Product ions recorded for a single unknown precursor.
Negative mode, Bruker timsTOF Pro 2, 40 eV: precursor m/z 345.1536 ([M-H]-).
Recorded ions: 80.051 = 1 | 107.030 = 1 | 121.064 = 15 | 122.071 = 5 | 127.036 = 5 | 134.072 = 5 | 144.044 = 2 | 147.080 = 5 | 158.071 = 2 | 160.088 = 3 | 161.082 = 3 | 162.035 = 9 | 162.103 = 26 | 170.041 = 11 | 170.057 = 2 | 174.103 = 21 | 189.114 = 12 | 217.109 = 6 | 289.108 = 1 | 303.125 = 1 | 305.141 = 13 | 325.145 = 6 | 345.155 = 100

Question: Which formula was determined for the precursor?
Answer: C18H19F2N4O-
Question: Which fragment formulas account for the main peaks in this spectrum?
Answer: 325.145 C18H18FN4O-; 305.141 C18H17N4O-; 217.109 C11H13N4O-; 189.114 C10H13N4-; 174.103 C10H12N3-; 162.103 C9H12N3-; 134.072 C7H8N3-; 127.036 C7H5F2-
Question: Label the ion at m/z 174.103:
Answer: C10H12N3-
Question: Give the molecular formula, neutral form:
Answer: C18H20F2N4O
Question: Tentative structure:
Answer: O=C(c1cccc(C(F)F)c1)N1CCCC(c2n[nH]c(C3CC3)n2)C1
Question: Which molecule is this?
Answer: 3-(5-cyclopropyl-1H-1,2,4-triazol-3-yl)-1-[3-(difluoromethyl)benzoyl]piperidine
